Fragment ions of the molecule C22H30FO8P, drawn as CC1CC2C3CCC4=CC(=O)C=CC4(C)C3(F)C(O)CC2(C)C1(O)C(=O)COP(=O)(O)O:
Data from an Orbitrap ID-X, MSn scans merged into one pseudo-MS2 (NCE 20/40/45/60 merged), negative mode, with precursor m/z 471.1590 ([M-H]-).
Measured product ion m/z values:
Small peaks: [62.964]
Big peaks: [78.959; 96.969; 471.157]
